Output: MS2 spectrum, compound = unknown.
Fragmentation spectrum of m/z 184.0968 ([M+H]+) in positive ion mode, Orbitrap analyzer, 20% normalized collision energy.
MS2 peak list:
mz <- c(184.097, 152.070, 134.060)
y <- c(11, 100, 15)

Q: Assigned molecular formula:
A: C9H13NO3
Q: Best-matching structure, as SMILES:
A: COCc1c(CO)cnc(C)c1O
Q: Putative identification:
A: Ginkgotoxin
Q: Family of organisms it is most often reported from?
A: Ginkgoaceae
